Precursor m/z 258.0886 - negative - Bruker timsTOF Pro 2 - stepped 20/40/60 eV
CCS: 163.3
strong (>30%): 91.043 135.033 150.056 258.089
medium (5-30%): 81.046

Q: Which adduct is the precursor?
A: [M-H]-
Q: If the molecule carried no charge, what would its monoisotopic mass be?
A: 259.0957
Q: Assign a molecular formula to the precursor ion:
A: C13H12N3O3-
Q: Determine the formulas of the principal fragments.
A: 150.056 C8H8NO2-; 135.033 C7H5NO2-; 91.043 C6H5N-; 81.046 C4H5N2-
Q: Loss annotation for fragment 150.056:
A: C5H4N2O
Q: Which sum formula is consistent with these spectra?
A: C13H13N3O3
Q: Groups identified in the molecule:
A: ester, amide, methoxy, benzene ring, pyrazole
Q: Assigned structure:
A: COC(=O)c1ccc(NC(=O)c2cnn(C)c2)cc1
